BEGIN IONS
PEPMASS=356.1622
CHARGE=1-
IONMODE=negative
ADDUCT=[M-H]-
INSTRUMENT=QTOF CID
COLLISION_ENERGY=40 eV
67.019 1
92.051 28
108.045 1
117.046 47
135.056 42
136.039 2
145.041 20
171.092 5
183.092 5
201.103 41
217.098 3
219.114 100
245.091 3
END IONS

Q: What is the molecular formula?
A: C19H23N3O4
Q: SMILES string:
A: Cc1noc(C)c1CC(=O)Nc1ccccc1C(=O)NCC1CCCO1
